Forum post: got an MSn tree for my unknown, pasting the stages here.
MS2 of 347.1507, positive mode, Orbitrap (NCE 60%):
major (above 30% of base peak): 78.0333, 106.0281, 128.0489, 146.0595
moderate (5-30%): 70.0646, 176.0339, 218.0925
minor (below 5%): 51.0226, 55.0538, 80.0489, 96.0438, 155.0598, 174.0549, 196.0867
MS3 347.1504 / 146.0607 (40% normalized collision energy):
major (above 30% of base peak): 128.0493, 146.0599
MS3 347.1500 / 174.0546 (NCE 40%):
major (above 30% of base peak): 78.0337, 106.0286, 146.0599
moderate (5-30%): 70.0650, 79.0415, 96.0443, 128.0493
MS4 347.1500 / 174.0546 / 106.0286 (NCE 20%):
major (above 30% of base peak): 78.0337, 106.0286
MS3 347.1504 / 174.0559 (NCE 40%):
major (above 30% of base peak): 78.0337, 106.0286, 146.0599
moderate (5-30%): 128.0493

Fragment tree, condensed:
C20H19N4O2+, minus C11H11N3O gives C9H8NO+
{"adduct": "[M+H]+", "formula": "C20H18N4O2", "smiles": "O=C(NC1CCN(C(=O)c2ccncc2)C1)c1ccc2ccccc2n1"}
